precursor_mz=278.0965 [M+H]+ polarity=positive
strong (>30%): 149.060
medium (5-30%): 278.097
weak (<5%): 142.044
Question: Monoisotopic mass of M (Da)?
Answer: 277.0885
Question: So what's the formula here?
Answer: C13H15N3O2S
Question: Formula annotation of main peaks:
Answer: 149.060 C9H9O2+
Question: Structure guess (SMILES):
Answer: CCc1nsc(NCc2cccc3c2OCCO3)n1
Question: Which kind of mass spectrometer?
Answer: Bruker timsTOF Pro 2
Question: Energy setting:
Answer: 20 eV
Question: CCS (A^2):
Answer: 158.9
